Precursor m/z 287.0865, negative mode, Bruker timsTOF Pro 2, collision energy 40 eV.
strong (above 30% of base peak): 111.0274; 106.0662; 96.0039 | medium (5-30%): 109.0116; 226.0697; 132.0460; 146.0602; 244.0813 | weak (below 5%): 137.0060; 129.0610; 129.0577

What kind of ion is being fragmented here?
[M-H]-
What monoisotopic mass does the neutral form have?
288.0932
Formulas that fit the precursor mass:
C23H12 (-0.4 ppm), C9H22Cl2N4S (-1.6 ppm), C15H16N2O2S (+1.8 ppm), C20H13FO (-4.4 ppm); 43 CHNOPSFCl formulas within 10 ppm
Q: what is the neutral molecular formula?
C15H16N2O2S
Write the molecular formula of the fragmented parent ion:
C15H15N2O2S-
Interpreted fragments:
244.0813 C14H14NOS-, 226.0697 C14H12NS-, 146.0602 C9H8NO-, 132.0460 C8H6NO-, 111.0274 C6H7S-, 109.0116 C6H5S-, 106.0662 C7H8N-, 96.0039 C5H4S-
Any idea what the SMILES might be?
NC(=O)Cc1ccccc1NC(=O)CCc1ccsc1
Assigned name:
N-[2-(carbamoylmethyl)phenyl]-3-(thiophen-3-yl)propanamide
